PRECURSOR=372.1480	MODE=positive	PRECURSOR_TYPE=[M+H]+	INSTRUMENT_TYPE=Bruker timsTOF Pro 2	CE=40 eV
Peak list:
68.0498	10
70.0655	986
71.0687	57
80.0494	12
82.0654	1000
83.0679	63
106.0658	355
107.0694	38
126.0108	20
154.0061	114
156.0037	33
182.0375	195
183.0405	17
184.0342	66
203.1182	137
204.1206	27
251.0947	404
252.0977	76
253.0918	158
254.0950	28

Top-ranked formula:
C20H22ClN3O2
Assigned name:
1-{2-[(3-chlorophenyl)carbamoyl]ethyl}-N-phenylpyrrolidine-2-carboxamide
Give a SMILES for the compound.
c1(NC(=O)CCN2CCCC2C(=O)Nc2ccccc2)cccc(Cl)c1
